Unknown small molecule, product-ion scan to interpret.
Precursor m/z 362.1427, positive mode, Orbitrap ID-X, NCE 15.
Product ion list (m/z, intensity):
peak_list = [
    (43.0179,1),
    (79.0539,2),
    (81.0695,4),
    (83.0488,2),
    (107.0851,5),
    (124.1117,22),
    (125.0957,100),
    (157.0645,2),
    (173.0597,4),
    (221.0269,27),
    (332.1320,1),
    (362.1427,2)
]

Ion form [M+H]+; neutral M computed as 362.1427 - 1.0073 = 361.1354.
37 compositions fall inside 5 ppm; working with C19H23NO4S (+1.8 ppm; RDBE 9).
Formulas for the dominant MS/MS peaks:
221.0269 C11H9O3S+, loss of C8H15NO
125.0957 C8H13O+, loss of C11H11NO3S
124.1117 C8H14N+, loss of C11H10O4S
107.0851 C8H11+, loss of C11H13NO4S
81.0695 C6H9+, loss of C13H15NO4S
Fragment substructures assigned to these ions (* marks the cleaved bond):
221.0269 *S(=O)(=O)c1ccc(OC)c2ccccc12
125.0957 *C1(C)CCOC1C1CC1
Solution: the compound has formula C19H23NO4S and SMILES COc1ccc(S(=O)(=O)NC2(C)CCOC2C2CC2)c2ccccc12.
